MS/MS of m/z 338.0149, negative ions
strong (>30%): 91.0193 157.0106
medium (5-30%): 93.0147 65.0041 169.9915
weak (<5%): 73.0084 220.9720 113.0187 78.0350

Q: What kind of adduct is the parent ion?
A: [M-H]-
Q: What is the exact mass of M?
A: 339.0224
Q: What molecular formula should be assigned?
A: C11H11F2NO7S
Q: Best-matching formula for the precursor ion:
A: C11H10F2NO7S-
Q: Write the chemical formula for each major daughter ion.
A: 157.0106 C7H3F2O2-; 93.0147 C6H2F-; 91.0193 C6H3O-
Q: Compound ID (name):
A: (2S,3S)-2-(2,2-difluoro-1,3-dioxaindane-5-sulfonamido)-3-hydroxybutanoic acid
Q: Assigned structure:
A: CC(O)C(NS(=O)(=O)c1ccc2c(c1)OC(F)(F)O2)C(=O)O
Q: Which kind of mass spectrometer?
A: Bruker timsTOF Pro 2
Q: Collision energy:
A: 60 eV
Q: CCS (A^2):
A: 164.2
